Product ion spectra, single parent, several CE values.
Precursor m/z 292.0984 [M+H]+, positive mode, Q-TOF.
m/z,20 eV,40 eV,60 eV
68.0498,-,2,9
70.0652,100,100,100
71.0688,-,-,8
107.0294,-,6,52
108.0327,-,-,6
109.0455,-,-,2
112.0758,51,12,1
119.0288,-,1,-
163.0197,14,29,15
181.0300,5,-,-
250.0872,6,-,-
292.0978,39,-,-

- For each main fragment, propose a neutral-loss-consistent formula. 163.0197 C9H4FO2+; 112.0758 C6H10NO+; 107.0294 C7H4F+; 70.0652 C4H8N+
- Chemical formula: C15H14FNO4
- Report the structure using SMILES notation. C1CC(OC(=O)c2cc3cc(F)ccc3o2)CN1C(C)=O
